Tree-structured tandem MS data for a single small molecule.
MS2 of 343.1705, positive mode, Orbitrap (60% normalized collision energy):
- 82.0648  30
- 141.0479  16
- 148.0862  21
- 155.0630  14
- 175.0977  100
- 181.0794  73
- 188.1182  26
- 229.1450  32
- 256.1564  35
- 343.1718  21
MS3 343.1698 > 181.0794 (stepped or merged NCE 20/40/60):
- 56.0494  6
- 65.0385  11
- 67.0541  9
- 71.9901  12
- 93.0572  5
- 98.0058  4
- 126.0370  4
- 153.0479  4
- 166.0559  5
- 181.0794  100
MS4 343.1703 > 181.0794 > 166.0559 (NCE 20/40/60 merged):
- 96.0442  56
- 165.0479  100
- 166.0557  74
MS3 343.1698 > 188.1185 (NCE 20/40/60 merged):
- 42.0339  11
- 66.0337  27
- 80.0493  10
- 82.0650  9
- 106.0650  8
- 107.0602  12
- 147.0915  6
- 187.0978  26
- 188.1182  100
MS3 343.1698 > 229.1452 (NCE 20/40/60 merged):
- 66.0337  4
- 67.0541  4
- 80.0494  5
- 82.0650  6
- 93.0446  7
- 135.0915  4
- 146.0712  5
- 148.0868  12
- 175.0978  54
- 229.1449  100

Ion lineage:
C17H23N6S+ -(C8H10N4)-> C9H13N2S+ -(CH3)-> C8H10N2S+
C17H23N6S+ -(C6H9N3S)-> C11H14N3+
C17H23N6S+ -(C4H6N2S)-> C13H17N4+
Question: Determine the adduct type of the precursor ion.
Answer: [M+H]+
Question: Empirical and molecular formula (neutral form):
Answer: C17H22N6S
Question: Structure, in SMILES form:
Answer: CCc1nnc(C2CCN(c3cc(C)nc4cc(C)nn34)CC2)s1
